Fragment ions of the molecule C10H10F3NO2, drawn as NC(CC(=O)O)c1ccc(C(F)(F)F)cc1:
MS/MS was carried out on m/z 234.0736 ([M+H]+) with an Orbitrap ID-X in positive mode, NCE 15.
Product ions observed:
43.0177  42% C2H3O+; 174.0524  17% C8H7F3N+; 175.0363  100%; 199.0361  2% C10H6F3O+; 217.0469  17% C10H8F3O2+; 234.0733  38% C10H11F3NO2+
